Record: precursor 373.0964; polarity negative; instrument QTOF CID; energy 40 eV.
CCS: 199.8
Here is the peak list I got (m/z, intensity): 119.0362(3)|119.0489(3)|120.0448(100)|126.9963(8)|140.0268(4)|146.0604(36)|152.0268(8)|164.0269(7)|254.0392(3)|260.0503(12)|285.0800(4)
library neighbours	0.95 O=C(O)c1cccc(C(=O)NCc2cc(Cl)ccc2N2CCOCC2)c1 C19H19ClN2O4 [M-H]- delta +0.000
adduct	[M-H]-
neutral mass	374.1033
candidate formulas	C19H19ClN2O4 (+0.9 ppm), C12H16ClF5N6 (-2.2 ppm), C12H21F2N2O7P (-4.7 ppm); 145 CHNOPSFCl formulas within 10 ppm
formula	C19H19ClN2O4
fragments	285.0800 C16H14ClN2O-, 260.0503 C14H11ClNO2-, 254.0392 C15H9ClNO-, 164.0269 C9H7ClN-, 152.0268 C8H7ClN-, 146.0604 C9H8NO-, 140.0268 C7H7ClN-, 120.0448 C7H6NO-
groups	carboxylic acid, amide, aniline nitrogen, benzene ring, morpholine, aryl chloride
smiles	O=C(O)c1ccc(C(=O)NCc2cc(Cl)ccc2N2CCOCC2)cc1
name	4-({[5-chloro-2-(morpholin-4-yl)phenyl]methyl}carbamoyl)benzoic acid
